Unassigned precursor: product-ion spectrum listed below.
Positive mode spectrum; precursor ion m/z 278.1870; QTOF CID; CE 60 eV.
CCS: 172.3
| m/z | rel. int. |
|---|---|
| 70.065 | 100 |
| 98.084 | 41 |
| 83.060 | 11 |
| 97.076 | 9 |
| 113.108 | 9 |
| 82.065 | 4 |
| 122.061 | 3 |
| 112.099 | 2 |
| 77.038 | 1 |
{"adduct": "[M+H]+", "formula": "C15H23N3O2", "smiles": "CCOc1ccc(NC(=O)CN2CCN(C)CC2)cc1"}
